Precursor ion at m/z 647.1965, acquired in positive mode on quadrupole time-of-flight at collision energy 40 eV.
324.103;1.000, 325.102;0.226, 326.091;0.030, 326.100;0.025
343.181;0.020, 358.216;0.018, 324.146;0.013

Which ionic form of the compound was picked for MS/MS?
[2M+H]+
Q: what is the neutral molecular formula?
C14H17N3O4S
